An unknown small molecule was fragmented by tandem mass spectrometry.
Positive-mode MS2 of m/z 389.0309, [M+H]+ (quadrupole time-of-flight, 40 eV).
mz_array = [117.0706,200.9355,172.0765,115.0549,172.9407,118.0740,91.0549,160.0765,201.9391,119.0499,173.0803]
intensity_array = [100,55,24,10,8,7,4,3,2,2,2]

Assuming [M+H]+, subtracting the adduct gives 389.0309 - 1.0073 = 388.0236 Da for the neutral.
Elemental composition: C18H14BrFN2O2, +3.5 ppm, RDBE 12.
Consistent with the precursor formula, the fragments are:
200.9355 C7H3BrFO+, loss of C11H12N2O
172.9407 C6H3BrF+, loss of C12H12N2O2
Substructures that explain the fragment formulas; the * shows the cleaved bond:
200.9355 *C(=O)c1cc(F)ccc1Br
172.9407 *c1cc(F)ccc1Br
Top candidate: 2-bromo-5-fluoro-N-{[5-(4-methylphenyl)-1,3-oxazol-2-yl]methyl}benzamide, C18H14BrFN2O2, SMILES Cc1ccc(-c2cnc(CNC(=O)c3cc(F)ccc3Br)o2)cc1
